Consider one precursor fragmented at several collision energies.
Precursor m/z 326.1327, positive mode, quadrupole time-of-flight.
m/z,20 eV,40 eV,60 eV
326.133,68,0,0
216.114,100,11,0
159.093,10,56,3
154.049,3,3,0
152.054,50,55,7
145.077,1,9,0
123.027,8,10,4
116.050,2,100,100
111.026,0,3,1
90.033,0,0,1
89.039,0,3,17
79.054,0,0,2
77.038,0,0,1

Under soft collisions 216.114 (C12H14N3O+) leads; under hard collisions 116.050 (C8H6N+) leads.
1. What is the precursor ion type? [M+H]+
2. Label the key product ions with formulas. 216.114 C12H14N3O+, 159.093 C10H11N2+, 152.054 C8H10NS+, 123.027 C7H7S+, 116.050 C8H6N+, 89.039 C7H5+
3. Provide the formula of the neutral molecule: C18H19N3OS
4. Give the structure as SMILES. C1Cc2sccc2CN1CC(=O)N(C)Cc1cccc(C#N)c1
5. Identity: N-[(3-cyanophenyl)methyl]-N-methyl-2-{4H,5H,6H,7H-thieno[3,2-c]pyridin-5-yl}acetamide
